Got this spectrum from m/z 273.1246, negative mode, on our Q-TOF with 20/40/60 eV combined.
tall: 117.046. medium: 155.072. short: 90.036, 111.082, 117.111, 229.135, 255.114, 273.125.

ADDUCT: [M-H]-
CANDIDATE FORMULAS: C15H18N2O3 (+0.5 ppm), C15H21ClF2 (+6.9 ppm), C15H18F4 (-9.4 ppm); 19 CHNOPSFCl formulas within 10 ppm
FORMULA: C15H18N2O3
GROUPS: carboxylic acid; amide; nitrile; benzene ring
SMILES: CCC(CC)(CC(=O)Nc1cccc(C#N)c1)C(=O)O
